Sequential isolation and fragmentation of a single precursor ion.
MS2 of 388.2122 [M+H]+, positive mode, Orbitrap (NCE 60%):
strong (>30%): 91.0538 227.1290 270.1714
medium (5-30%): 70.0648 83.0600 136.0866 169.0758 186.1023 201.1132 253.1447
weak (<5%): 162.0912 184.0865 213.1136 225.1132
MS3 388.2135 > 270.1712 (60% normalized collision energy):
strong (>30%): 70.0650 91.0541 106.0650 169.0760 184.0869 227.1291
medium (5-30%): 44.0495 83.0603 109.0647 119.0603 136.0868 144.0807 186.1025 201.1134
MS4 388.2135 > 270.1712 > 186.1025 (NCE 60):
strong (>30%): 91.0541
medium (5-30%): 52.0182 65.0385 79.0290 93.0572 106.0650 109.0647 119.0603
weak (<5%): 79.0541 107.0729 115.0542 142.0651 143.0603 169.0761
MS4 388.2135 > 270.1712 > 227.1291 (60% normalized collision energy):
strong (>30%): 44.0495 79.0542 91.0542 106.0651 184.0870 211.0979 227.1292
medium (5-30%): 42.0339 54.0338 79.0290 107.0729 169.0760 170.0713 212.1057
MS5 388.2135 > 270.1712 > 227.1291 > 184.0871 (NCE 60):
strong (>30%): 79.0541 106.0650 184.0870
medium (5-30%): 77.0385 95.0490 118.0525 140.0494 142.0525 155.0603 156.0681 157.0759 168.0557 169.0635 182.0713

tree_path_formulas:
C23H26N5O+ -(C8H6O)-> C15H20N5+ -(C4H8N2)-> C11H12N3+
C23H26N5O+ -(C8H6O)-> C15H20N5+ -(C2H5N)-> C13H15N4+ -(C2H5N)-> C11H10N3+
Q: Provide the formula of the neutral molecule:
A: C23H25N5O
Q: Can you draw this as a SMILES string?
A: Cc1ccc(Nc2ccc(N3CCN(C(=O)Cc4ccccc4)CC3)nn2)cc1
